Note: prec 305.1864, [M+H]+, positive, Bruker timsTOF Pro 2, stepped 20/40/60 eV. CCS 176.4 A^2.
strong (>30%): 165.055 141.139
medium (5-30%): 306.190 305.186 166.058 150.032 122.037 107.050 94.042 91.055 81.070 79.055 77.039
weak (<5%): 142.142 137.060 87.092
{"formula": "C17H24N2O3", "smiles": "COc1cc(C)cc(C(=O)N2CCN(CC3CC3)CC2)c1O"}
